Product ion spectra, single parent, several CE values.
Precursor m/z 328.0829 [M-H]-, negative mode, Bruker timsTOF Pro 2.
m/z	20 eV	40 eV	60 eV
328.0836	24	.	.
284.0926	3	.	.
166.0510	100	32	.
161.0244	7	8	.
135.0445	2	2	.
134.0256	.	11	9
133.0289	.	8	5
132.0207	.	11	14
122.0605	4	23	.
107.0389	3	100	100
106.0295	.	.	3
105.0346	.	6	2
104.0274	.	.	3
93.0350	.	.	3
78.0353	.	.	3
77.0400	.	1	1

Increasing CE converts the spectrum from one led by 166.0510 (C8H8NO3-) to one led by 107.0389 (C6H5NO-).
1. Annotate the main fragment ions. 166.0510 C8H8NO3-, 134.0256 C7H4NO2-, 132.0207 C8H4O2-, 122.0605 C7H8NO-, 107.0389 C6H5NO-
2. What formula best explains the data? C17H15NO6
3. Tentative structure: COc1ccc(NC(=O)Cc2ccc3c(c2)OCO3)c(C(=O)O)c1
